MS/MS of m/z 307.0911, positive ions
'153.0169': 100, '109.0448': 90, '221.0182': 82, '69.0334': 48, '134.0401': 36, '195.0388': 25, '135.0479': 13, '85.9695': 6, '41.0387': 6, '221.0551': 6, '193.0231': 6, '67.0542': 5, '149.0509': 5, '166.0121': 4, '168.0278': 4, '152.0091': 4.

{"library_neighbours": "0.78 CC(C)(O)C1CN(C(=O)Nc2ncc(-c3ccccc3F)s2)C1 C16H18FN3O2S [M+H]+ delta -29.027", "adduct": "[M+H]+", "formula": "C15H15FN2O2S", "fragments": "221.0551 C11H10FN2S+; 221.0182 C10H6FN2OS+; 195.0388 C9H8FN2S+; 193.0231 C9H6FN2S+; 109.0448 C7H6F+; 69.0334 C4H5O+; 67.0542 C5H7+; 41.0387 C3H5+", "rdbe": "9", "smiles": "CC1OCCC1C(=O)Nc1ncc(-c2ccc(F)cc2)s1", "name": "N-[5-(4-fluorophenyl)-1,3-thiazol-2-yl]-2-methyloxolane-3-carboxamide", "instrument": "Orbitrap ID-X", "collision_energy": "60% (normalized)"}
